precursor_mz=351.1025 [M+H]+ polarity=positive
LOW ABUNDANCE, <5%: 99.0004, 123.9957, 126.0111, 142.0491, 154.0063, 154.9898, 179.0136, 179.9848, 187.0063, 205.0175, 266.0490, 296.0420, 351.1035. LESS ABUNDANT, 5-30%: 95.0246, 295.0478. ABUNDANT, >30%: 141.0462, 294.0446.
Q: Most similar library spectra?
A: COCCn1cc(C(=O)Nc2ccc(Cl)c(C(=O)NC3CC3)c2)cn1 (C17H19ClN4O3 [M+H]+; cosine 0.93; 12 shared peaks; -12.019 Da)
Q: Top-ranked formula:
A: C16H16ClFN4O2
Q: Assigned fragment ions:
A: 294.0446 C13H10ClFN3O2+, 179.9848 C8H3ClNO2+
Q: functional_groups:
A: amide; benzene ring; pyrazole; aryl chloride
Q: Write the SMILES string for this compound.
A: O=C(Nc1ccc(Cl)c(C(=O)NC2CC2)c1)c1cnn(CCF)c1
Q: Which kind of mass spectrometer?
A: Bruker timsTOF Pro 2
Q: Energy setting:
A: stepped 20/40/60 eV
Q: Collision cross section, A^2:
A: 187.1
